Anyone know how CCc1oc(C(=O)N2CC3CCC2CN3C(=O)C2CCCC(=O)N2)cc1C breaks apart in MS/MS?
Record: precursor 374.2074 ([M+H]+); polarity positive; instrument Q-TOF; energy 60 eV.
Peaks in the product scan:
{"moz": [70.065,79.054,81.070,96.081,98.060,122.036,137.060,139.087],
 "RelativeIntensity": [0.06,0.07,0.06,0.06,0.28,0.03,1.00,0.25],
 "ann": ["C4H8N+","C6H7+","C6H9+","C6H10N+","C5H8NO+","","C8H9O2+","C7H11N2O+"]}
CCS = 183.8
